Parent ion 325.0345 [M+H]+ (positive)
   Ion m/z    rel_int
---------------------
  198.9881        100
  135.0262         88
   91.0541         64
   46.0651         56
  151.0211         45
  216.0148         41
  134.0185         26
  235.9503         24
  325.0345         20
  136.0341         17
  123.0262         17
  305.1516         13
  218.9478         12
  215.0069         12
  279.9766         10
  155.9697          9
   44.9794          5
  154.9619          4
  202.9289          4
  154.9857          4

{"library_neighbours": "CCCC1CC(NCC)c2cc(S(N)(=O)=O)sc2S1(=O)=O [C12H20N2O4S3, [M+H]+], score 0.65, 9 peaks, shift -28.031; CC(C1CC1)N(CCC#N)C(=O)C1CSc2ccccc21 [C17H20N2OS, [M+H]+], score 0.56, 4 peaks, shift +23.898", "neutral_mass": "324.0272", "formula": "C10H16N2O4S3", "fragments": "198.9881 C8H7O2S2+; 135.0262 C8H7S+; 46.0651 C2H8N+", "class": "Thiophenes / 2,3,5-trisubstituted thiophenes", "smiles": "CCNC1CC(C)S(=O)(=O)c2sc(S(N)(=O)=O)cc21", "name": "dorzolamide", "instrument": "Orbitrap ID-X", "collision_energy": "NCE 20/30/60 merged"}
